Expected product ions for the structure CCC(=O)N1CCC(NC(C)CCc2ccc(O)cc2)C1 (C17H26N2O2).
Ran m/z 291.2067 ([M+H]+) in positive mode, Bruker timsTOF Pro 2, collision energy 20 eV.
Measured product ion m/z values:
291.207 1.00 / 235.181 0.02 / 149.097 0.04 / 143.118 0.68 / 126.092 0.11 / 107.049 0.33 / 87.092 0.09 / 70.065 0.05
Ion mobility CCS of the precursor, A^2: 164.2
